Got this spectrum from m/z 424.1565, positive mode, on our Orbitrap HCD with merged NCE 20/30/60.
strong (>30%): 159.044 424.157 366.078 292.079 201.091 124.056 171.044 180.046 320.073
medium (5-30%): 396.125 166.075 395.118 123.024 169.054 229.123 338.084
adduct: [M+H]+
precursor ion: C24H23FNO5+
neutral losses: C2H4 (ethylene) to 396.125
formula: C24H22FNO5
groups: carboxylic acid; lactam; benzene ring; aryl fluoride
smiles: CCOc1c2c(c(OCC)c3ccccc13)C(=O)N(c1ccc(CC(=O)O)c(F)c1)C2
